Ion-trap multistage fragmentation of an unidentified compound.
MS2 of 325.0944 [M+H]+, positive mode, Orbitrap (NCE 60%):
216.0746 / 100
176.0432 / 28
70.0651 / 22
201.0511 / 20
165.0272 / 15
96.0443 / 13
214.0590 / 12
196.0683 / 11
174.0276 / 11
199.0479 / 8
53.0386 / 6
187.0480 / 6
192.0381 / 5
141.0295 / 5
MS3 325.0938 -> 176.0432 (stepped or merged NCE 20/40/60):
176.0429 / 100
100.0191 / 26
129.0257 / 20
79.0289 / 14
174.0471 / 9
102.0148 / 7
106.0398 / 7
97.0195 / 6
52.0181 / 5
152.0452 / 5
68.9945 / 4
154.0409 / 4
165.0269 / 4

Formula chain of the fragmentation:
C11H16F3N4O2S+ -(C5H11NO2S)-> C6H5F3N3+
Formula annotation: C11H15F3N4O2S
Compound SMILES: CN(C1CCN(c2nccc(C(F)(F)F)n2)C1)S(C)(=O)=O
